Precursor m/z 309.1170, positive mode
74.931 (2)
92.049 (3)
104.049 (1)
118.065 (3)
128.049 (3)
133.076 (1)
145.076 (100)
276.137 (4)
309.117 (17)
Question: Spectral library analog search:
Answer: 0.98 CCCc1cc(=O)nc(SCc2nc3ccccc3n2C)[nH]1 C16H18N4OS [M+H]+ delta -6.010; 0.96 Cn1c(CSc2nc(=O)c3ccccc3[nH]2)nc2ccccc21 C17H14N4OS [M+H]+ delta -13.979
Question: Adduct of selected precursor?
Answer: [M+H]+
Question: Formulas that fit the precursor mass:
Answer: C17H16N4S (+0.5 ppm), C9H17F5N4S (+1.0 ppm), C15H18FN2O2P (+2.4 ppm), C14H17FN4OS (-3.2 ppm), C6H19ClF2N8S (-4.1 ppm); 22 CHNOPSFCl formulas within 5 ppm
Question: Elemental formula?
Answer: C17H16N4S
Question: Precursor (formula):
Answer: C17H17N4S+
Question: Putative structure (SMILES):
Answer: Cn1c(CSc2nc3ccccc3n2C)nc2ccccc21
Question: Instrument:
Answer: Orbitrap ID-X
Question: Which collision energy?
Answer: NCE 20/30/60 merged
